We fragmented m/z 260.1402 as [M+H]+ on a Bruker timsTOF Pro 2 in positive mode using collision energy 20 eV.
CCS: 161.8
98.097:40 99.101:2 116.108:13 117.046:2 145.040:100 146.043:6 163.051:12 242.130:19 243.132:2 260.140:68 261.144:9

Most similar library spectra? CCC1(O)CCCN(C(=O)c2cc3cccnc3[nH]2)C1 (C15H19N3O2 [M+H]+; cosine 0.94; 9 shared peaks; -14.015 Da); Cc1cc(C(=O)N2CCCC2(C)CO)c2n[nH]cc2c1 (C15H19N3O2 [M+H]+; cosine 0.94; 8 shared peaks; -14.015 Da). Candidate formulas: C9H20F3N3S (-0.3 ppm), C14H17N3O2 (+3.3 ppm), C9H18ClN7 (+6.6 ppm); 13 CHNOPSFCl formulas within 10 ppm. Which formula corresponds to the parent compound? C14H17N3O2. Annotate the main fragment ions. 242.130 C14H16N3O+, 145.040 C8H5N2O+, 116.108 C6H14NO+, 98.097 C6H12N+. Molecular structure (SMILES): CC1CCN(C(=O)c2cc3cccnc3[nH]2)C1CO.
